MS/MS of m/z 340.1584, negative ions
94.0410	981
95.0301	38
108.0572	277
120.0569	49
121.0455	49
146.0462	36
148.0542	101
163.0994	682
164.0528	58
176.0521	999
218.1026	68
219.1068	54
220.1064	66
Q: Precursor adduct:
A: [M-H]-
Q: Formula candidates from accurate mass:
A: C17H27NO4S (-1.2 ppm), C18H20FN5O (+1.4 ppm), C10H24FN7O3S (+3.3 ppm), C11H25FN5O4P (+8.4 ppm); 38 CHNOPSFCl formulas within 10 ppm
Q: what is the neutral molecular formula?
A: C18H20FN5O
Q: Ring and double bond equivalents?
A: 11
Q: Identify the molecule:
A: N-[(1R,2S)-2-(4-fluorophenyl)cyclopropyl]-4-(pyrazin-2-yl)piperazine-1-carboxamide
Q: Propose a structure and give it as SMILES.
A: O=C(NC1CC1c1ccc(F)cc1)N1CCN(c2cnccn2)CC1
Q: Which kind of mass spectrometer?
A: Bruker timsTOF Pro 2
Q: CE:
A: 40 eV
Q: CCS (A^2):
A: 186.6
